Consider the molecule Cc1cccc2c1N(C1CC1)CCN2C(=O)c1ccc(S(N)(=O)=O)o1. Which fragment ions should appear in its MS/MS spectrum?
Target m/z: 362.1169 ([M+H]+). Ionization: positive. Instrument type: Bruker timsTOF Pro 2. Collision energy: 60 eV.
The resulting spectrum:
173.108 100 C11H13N2+
159.092 63 C10H11N2+
147.092 41 C9H11N2+
145.077 38 C9H9N2+
187.123 37 C12H15N2+
132.073 34
131.066 26
158.087 24
144.080 24 C10H10N+
106.066 20 C7H8N+
130.066 17 C9H8N+
117.058 16 C8H7N+
116.050 16 C8H6N+
173.986 14 C5H4NO4S+
111.008 11
172.100 8 C11H12N2+
171.092 8 C11H11N2+
79.055 7
157.078 6
77.039 5 C6H5+
